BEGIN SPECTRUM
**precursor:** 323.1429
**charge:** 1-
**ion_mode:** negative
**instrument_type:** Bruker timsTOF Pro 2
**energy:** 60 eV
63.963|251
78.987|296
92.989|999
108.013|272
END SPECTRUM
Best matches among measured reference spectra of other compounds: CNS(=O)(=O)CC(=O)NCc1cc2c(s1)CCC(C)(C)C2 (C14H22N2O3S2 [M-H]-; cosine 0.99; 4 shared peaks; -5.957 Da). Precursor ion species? [M-H]-. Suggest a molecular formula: C16H24N2O3S. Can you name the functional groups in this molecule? amide; sulfonamide; benzene ring. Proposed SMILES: CNS(=O)(=O)CC(=O)NCC1(c2ccc(C)c(C)c2)CCC1. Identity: N-{[1-(3,4-dimethylphenyl)cyclobutyl]methyl}-2-(methylsulfamoyl)acetamide.
